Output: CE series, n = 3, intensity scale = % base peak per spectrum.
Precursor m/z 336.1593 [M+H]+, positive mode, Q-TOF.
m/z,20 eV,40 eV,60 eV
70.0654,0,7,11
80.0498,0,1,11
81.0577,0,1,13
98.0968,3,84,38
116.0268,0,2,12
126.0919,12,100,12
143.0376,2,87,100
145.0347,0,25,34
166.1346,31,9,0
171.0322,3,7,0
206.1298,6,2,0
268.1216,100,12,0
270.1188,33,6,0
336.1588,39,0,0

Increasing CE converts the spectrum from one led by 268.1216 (C13H19ClN3O+) to one led by 143.0376 (C6H8ClN2+).
Product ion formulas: 268.1216 C13H19ClN3O+; 166.1346 C9H16N3+; 143.0376 C6H8ClN2+; 126.0919 C7H12NO+; 98.0968 C6H12N+; 81.0577 C5H7N+; 80.0498 C5H6N+; 70.0654 C4H8N+. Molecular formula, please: C16H22ClN5O. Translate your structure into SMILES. Cc1nn(CC(=O)N2CCCCC2Cn2cccn2)c(C)c1Cl. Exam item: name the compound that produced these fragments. 2-(4-chloro-3,5-dimethyl-1H-pyrazol-1-yl)-1-{2-[(1H-pyrazol-1-yl)methyl]piperidin-1-yl}ethan-1-one.
